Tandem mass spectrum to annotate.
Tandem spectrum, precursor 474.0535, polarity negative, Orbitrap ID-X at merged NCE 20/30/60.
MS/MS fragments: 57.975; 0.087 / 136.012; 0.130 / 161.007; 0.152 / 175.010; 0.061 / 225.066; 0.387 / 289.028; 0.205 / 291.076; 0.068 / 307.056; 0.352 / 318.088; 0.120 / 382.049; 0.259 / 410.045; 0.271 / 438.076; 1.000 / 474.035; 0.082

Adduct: [M+Cl]-
Neutral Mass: 439.0838
Precursor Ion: C21H17ClN3O6S-
Fragments: 438.076 C21H16N3O6S-, 410.045 C19H12N3O6S-, 307.056 C17H11N2O2S-, 225.066 C13H9N2O2-
Neutral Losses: ClH (hydrogen chloride) to 438.076
Formula: C21H17N3O6S
Rdbe: 15
Groups: lactam, aniline nitrogen, sulfonamide, benzene ring, pyridine
Smiles: c12ccc(S(=O)(=O)Nc3ccc4c(c3)OCCO4)cc1C(=O)N(C)c1ncccc1O2
